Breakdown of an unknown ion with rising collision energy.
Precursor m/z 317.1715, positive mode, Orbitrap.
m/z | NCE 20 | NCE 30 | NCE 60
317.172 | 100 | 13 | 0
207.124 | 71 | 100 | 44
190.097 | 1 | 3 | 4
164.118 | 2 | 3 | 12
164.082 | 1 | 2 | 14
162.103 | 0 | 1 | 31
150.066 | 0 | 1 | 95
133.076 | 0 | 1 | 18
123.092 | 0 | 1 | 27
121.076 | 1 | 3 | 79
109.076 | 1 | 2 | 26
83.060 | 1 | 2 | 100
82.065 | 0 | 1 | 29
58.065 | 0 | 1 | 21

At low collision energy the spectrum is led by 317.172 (C15H21N6O2+); at high energy, 83.060 (C4H7N2+) takes over.
1. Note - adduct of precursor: [M+H]+
2. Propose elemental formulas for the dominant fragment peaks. 207.124 C10H15N4O+, 164.118 C9H14N3+, 164.082 C8H10N3O+, 162.103 C9H12N3+, 150.066 C7H8N3O+, 133.076 C8H9N2+, 123.092 C7H11N2+, 121.076 C7H9N2+
3. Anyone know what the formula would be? C15H20N6O2
4. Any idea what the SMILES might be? CN1CC(NC(=O)c2nc(C3CC3)no2)C(c2cncn2C)C1
